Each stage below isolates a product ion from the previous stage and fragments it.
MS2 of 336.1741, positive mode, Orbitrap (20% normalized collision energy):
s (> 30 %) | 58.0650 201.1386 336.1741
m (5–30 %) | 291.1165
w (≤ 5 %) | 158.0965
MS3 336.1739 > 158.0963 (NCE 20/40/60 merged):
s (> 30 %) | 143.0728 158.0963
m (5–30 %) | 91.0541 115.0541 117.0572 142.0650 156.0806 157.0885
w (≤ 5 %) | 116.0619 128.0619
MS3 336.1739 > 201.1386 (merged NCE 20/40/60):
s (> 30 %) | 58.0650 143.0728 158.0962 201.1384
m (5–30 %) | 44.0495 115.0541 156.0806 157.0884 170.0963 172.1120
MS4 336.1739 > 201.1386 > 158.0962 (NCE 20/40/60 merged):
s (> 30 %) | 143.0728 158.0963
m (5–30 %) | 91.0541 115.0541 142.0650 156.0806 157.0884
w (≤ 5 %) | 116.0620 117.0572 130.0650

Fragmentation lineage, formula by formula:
C17H26N3O2S+ -(C6H14N2O2S)-> C11H12N+
C17H26N3O2S+ -(C4H9NO2S)-> C13H17N2+ -(C2H5N)-> C11H12N+
{"adduct": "[M+H]+", "formula": "C17H25N3O2S", "class": "Organoheterocyclic compounds > Indoles and derivatives > Tryptamines and derivatives", "smiles": "CN(C)CCc1c[nH]c2ccc(CS(=O)(=O)N3CCCC3)cc12", "name": "Almotriptan"}
